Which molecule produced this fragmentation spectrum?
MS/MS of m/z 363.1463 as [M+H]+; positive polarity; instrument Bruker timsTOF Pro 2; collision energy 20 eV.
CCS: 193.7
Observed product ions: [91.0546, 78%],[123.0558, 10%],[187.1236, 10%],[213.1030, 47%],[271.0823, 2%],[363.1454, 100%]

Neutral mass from [M+H]+: 363.1463 - 1.0073 = 362.1390 Da.
Taking C20H18N4O3 from the 95 candidates at 10 ppm (+3.1 ppm error, RDBE 14).
The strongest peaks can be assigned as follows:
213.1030 C13H13N2O+, loss of C7H6N2O2
187.1236 C12H15N2+, loss of C8H4N2O3
123.0558 C6H7N2O+, loss of C14H12N2O2
91.0546 C7H7+, loss of C13H12N4O3; benzyl/tropylium
Annotated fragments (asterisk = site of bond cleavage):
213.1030 *C(=O)c1cnn(Cc2ccccc2)c1CC
187.1236 *c1cnn(Cc2ccccc2)c1CC
123.0558 *C(=O)c1cnn(*)c1CC
91.0546 *Cc1ccccc1
Hence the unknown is CCc1c(C(=O)Nc2ccc3oc(=O)[nH]c3c2)cnn1Cc1ccccc1, corresponding to C20H18N4O3.
